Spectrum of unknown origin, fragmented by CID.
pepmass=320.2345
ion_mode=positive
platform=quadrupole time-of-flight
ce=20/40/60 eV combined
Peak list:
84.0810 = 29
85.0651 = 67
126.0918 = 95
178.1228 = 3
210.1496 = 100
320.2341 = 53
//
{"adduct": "[M+H]+", "formula": "C18H29N3O2", "smiles": "n1(CC2CCCN2C(=O)CC2(OC)CCC2)ccnc1C(C)C"}
